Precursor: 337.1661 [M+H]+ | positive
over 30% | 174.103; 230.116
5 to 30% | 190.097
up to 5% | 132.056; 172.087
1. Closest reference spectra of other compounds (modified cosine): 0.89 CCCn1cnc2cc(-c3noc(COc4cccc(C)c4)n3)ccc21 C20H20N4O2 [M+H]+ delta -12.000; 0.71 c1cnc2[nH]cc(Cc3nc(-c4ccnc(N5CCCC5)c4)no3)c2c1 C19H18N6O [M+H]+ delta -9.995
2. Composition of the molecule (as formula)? C19H20N4O2
3. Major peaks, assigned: 132.056 C7H6N3+
4. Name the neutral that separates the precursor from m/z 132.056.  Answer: C12H15NO2
5. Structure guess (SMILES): Cc1cccc(OCc2nc(-c3ccnc(N4CCCC4)c3)no2)c1
6. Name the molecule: 4-{5-[(3-METHYLPHENOXY)METHYL]-1,2,4-OXADIAZOL-3-YL}-2-(PYRROLIDIN-1-YL)PYRIDINE
7. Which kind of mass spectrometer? Orbitrap ID-X
8. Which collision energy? NCE 60%
